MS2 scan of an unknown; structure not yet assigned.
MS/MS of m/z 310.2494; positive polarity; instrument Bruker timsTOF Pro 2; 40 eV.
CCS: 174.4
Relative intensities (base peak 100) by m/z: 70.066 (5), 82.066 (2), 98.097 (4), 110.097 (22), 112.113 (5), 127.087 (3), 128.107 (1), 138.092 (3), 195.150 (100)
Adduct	[M+H]+
Neutral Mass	309.2416
Precursor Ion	C17H32N3O2+
Fragments	195.150 C11H19N2O+, 112.113 C7H14N+, 110.097 C7H12N+, 98.097 C6H12N+, 70.066 C4H8N+
Formula	C17H31N3O2
Rdbe	4
Groups	amide; tertiary amine; piperidine; morpholine
Smiles	C=CCNC(=O)CN1CCC(CN2CC(C)OC(C)C2)CC1
